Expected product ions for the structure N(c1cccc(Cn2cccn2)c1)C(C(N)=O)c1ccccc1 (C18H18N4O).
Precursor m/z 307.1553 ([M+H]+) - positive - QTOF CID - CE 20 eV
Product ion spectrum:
106.0660:87
134.0618:48
194.0971:462
195.1048:766
222.0914:38
239.1182:999
262.1345:403
307.1565:119
Collision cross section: 170.1
